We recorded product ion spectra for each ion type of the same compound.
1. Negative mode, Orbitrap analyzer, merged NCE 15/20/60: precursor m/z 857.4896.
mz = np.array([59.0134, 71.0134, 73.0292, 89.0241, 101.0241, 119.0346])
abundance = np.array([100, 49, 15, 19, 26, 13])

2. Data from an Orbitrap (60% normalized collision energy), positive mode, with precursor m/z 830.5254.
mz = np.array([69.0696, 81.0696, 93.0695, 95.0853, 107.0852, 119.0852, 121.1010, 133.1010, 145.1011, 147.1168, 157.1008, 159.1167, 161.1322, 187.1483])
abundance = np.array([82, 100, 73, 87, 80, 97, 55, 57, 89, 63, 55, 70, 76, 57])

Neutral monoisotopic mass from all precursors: 812.4914 from 857.4896 as [M+HCOO]-; 812.4916 from 830.5254 as [M+NH4]+.
Candidate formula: C43H72O14
What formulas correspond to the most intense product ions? from the [M+HCOO]- precursor, 101.0241 C4H5O3-, 89.0241 C3H5O3-, 73.0292 C3H5O2-, 71.0134 C3H3O2-, 59.0134 C2H3O2-
Exam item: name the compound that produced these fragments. Karaviloside V
Resolved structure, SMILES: COC1C=C2C(CCC(OC3OC(CO)C(O)C(O)C3O)C2(C)C)C2(C)CCC3(C)C(C(C)C(O)C(C=C(C)C)OC4OC(CO)C(O)C(O)C4O)CCC3(C)C12
